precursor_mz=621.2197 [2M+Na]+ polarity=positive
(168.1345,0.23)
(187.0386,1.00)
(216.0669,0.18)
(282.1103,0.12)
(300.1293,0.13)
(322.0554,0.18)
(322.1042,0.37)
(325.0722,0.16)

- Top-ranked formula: C17H17NO4
- Major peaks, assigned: 322.1042 C17H17NNaO4+, 282.1103 C15H17NNaO3+, 216.0669 C12H10NO3+, 187.0386 C11H7O3+
- Structure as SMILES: O=C(c1ccc(Oc2ccccc2)o1)N1CC(O)C2(CC2)C1
- Instrument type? Bruker timsTOF Pro 2
- Which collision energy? 60 eV
- CCS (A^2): 242.2
